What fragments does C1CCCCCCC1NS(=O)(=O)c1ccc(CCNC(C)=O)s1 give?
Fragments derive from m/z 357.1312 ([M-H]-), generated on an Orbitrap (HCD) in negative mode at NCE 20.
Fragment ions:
166.0324	42	C8H8NOS-
190.0900	109	C8H16NO2S-
286.0934	212	C13H20NO2S2-
357.1304	999	C16H25N2O3S2-
